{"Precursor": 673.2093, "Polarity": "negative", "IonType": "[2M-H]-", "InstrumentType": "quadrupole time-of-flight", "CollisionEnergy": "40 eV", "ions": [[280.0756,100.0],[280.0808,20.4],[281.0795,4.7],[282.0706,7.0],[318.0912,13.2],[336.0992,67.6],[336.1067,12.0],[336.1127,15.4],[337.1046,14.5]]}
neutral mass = 337.1081
precursor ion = C34H39Cl2N2O8-
fragments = 318.0912 C17H17ClNO3-; 280.0756 C14H15ClNO3-
formula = C17H20ClNO4
rdbe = 8
groups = carboxylic acid, amide, alcohol, benzene ring, pyrrolidine, aryl chloride
smiles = c1cc(C2C(O)CCN2C(=O)CC2(CC(=O)O)CC2)ccc1Cl
